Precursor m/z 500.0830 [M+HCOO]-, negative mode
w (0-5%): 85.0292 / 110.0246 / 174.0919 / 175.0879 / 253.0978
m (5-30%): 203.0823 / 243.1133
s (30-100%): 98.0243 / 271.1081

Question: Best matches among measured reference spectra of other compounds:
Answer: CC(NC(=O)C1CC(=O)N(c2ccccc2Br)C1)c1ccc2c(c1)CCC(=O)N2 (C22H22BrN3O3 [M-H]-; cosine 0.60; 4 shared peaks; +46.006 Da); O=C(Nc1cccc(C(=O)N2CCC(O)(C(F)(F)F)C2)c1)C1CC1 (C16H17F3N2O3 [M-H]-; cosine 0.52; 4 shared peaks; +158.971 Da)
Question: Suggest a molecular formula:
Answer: C22H22BrN3O3
Question: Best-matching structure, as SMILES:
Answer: O=C(NCc1cccc(NC(=O)C2CC2)c1)C1CC(=O)N(c2ccc(Br)cc2)C1
Question: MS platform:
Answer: Bruker timsTOF Pro 2
Question: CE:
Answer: 60 eV
Question: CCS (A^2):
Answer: 212.2
